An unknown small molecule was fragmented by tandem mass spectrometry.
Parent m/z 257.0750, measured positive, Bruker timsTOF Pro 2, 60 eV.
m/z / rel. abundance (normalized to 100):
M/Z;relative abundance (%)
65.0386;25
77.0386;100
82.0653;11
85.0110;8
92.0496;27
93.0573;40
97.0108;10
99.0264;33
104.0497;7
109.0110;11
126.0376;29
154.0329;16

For [M+H]+ the neutral molecule weighs 257.0750 - 1.0073 = 256.0677.
Got 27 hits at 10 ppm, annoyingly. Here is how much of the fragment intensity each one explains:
C11H13FN2O2S -1.8 ppm, 100%
C14H12N2OS +2.7 ppm, 100%
C9H12F4N2S +7.8 ppm, 93%
C7H9FN8S +8.7 ppm, 95%
Tie-break: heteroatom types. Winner C14H12N2OS (+2.7 ppm, RDBE 10); runner-up C11H13FN2O2S needs more element kinds.
Top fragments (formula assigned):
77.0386 C6H5+, loss of C8H8N2OS; phenyl
65.0386 C5H5+, loss of C9H8N2OS
Substructures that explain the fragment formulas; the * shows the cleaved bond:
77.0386 *c1ccccc1
Thus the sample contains 5,6-dimethyl-4-phenoxythieno[2,3-d]pyrimidine (C14H12N2OS), drawn as Cc1sc2ncnc(Oc3ccccc3)c2c1C.
